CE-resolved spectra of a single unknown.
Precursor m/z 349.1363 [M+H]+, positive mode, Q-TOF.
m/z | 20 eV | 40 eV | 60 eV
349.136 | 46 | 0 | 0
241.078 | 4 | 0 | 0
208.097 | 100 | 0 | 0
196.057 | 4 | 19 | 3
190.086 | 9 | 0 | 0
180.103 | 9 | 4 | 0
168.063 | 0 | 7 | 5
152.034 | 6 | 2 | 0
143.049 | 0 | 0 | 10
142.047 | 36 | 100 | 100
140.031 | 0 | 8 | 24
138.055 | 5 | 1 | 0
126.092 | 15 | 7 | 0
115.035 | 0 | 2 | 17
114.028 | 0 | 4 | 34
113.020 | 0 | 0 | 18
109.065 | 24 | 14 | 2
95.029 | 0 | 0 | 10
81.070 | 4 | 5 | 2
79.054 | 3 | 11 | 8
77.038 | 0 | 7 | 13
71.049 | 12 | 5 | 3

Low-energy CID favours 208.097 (C11H14NO3+), whereas high-energy CID favours 142.047 (C7H6F2N+).
Fragments	208.097 C11H14NO3+, 196.057 C10H8F2NO+, 142.047 C7H6F2N+, 140.031 C7H4F2N+, 126.092 C7H12NO+, 114.028 C6H4F2+, 113.020 C6H3F2+, 109.065 C7H9O+
Formula	C18H18F2N2O3
Smiles	C#CC(NC(=O)C1CC(=O)N(c2ccc(F)c(F)c2)C1)C1CCCO1
